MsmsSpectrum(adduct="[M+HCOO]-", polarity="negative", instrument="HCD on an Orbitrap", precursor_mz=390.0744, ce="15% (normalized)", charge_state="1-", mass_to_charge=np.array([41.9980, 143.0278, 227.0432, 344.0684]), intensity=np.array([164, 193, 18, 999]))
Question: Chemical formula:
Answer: C14H14F3N3O2S
Question: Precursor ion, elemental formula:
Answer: C15H15F3N3O4S-
Question: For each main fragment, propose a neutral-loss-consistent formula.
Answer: 344.0684 C14H13F3N3O2S-, 41.9980 CNO-
Question: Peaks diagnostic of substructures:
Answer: 41.9980 = cyanate
Question: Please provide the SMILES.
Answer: CCCSc1nnc(CNC(=O)c2cccc(C(F)(F)F)c2)o1
